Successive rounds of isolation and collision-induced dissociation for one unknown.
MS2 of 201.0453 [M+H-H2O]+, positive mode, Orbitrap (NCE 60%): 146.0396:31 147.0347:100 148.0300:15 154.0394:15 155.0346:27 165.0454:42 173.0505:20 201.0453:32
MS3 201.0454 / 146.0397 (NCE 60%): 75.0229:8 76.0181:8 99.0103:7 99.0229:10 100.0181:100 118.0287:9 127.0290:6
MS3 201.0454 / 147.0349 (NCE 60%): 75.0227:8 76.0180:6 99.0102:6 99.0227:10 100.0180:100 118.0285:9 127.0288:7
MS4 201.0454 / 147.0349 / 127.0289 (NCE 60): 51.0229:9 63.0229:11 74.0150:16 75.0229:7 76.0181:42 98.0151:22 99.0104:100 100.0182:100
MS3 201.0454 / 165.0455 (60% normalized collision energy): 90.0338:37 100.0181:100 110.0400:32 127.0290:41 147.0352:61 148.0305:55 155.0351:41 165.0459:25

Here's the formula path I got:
C11H6FN2O+, minus C2HNO gives C9H5FN+
C11H6FN2O+, minus C3H2O gives C8H4FN2+, minus FH gives C8H3N2+
{"formula": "C11H7FN2O2", "smiles": "O=C(O)c1c(F)cccc1-c1ncccn1", "name": "2-fluoro-6-(pyrimidin-2-yl)benzoic acid"}
